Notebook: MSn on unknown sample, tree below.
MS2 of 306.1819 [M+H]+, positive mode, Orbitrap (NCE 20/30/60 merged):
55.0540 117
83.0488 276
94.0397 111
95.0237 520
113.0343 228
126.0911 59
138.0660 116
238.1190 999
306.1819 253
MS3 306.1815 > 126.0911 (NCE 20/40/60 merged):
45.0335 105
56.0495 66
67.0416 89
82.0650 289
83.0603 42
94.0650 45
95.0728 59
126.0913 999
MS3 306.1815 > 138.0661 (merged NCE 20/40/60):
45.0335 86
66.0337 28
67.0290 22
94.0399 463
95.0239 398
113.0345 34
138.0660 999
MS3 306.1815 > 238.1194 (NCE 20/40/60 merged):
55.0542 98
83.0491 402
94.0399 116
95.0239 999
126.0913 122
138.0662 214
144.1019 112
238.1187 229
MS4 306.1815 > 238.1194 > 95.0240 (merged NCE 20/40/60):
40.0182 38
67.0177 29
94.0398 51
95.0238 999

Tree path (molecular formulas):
C16H24N3O3+ -(C9H12N2O2)-> C7H12NO+
C16H24N3O3+ -(C10H16O2)-> C6H8N3O+
C16H24N3O3+ -(C5H8)-> C11H16N3O3+ -(C7H13NO2)-> C4H3N2O+
FORMULA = C16H23N3O3
SMILES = O=C(c1ccnn1C1CCCC1)N1CCOCC12CCOC2
